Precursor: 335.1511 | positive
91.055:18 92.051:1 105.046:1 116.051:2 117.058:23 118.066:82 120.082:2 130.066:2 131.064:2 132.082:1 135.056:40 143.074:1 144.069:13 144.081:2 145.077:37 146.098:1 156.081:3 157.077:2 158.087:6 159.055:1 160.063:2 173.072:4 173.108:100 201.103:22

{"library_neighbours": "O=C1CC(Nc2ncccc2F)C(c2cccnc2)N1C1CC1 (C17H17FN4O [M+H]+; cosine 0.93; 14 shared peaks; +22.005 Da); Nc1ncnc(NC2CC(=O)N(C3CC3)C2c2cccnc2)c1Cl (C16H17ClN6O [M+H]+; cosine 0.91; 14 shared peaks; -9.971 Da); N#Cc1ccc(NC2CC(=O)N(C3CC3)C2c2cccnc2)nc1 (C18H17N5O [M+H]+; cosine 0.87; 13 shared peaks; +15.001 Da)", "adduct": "[M+H]+", "formula": "C19H18N4O2", "precursor_ion": "C19H19N4O2+", "fragments": "173.108 C11H13N2+, 145.077 C9H9N2+, 135.056 C7H7N2O+, 118.066 C8H8N+, 117.058 C8H7N+", "smiles": "O=C1CC(Nc2nc3ccccc3o2)C(c2cccnc2)N1C1CC1", "instrument": "Bruker timsTOF Pro 2", "collision_energy": "40 eV", "ccs": "185.1"}
